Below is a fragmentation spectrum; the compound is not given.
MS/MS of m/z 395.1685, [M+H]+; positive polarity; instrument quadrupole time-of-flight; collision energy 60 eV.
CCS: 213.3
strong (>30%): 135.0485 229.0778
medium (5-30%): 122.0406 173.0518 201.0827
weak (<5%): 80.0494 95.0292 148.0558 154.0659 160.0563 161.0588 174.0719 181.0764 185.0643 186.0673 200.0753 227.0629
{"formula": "C22H20F2N4O", "smiles": "O=C(Nc1ccc2c(c1F)CCNC2)c1nn(-c2ccccc2F)c2c1CCC2"}
